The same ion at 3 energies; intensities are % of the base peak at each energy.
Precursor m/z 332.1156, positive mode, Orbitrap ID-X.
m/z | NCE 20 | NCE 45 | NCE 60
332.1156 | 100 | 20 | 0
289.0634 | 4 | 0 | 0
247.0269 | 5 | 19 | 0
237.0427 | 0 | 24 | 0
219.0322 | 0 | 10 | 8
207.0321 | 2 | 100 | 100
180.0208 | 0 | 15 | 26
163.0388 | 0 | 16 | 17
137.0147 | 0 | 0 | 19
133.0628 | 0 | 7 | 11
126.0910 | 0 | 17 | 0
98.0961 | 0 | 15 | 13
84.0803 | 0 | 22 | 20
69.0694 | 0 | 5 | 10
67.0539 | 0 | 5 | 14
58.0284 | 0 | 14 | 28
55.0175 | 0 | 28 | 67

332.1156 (C17H19ClN3O2+) is most intense at low collision energy but is overtaken by 207.0321 (C10H8ClN2O+) at high collision energy.
1. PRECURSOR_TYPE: [M+H]+
2. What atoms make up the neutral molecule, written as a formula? C17H18ClN3O2
3. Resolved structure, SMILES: O=C(Cn1cnc(-c2ccc(Cl)cc2)cc1=O)NC1CCCC1
